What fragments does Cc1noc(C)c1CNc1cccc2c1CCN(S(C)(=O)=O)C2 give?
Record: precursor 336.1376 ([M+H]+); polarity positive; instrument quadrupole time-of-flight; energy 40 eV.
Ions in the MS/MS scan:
strong (over 30%)	68.0497, 110.0603, 132.0808, 159.0921
medium (5 to 30%)	82.0651, 119.0731, 130.0653, 131.0731, 143.0725, 144.0806, 145.0798, 146.0843, 147.0916, 148.0987, 158.0969, 186.0912, 187.0995, 213.1026, 239.0849, 256.1441
Collision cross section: 164.3
